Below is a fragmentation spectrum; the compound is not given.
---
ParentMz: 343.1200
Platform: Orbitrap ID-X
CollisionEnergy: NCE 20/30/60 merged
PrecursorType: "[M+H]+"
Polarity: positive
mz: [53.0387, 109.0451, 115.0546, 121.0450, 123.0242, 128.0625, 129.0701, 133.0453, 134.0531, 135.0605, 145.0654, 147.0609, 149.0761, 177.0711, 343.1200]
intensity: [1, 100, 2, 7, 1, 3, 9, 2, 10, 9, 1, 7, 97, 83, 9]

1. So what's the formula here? C17H15FN4O3
2. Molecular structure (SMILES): Cn1cc(-c2noc(C3(Cc4ccc(F)cc4)CC3)n2)c(=O)[nH]c1=O
